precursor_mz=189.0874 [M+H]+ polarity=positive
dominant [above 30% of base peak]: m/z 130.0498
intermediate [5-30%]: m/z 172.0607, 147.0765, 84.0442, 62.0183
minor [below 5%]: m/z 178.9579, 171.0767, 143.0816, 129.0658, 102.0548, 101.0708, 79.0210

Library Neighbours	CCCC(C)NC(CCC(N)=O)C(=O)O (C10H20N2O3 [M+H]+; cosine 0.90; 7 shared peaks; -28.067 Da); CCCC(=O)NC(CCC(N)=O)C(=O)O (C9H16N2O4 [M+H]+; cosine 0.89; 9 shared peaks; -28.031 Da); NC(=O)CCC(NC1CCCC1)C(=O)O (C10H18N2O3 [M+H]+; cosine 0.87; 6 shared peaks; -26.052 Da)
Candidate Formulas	C7H12N2O4 (+2.2 ppm), C8H8N6 (-4.9 ppm)
Formula	C7H12N2O4
Precursor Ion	C7H13N2O4+
Fragments	172.0607 C7H10NO4+; 147.0765 C5H11N2O3+; 130.0498 C5H8NO3+; 129.0658 C5H9N2O2+; 84.0442 C4H6NO+
Class	Organic acids and derivatives > Carboxylic acids and derivatives > Amino acids, peptides, and analogues
Np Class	Amino acids and Peptides / Small peptides / Dipeptides
Smiles	O=C(N)CCC(NC(C)=O)C(=O)O
Name	N-Acetyl-L-glutamine
Reported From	Caenorhabditis elegans
Instrument	Orbitrap ID-X
Collision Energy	NCE 15
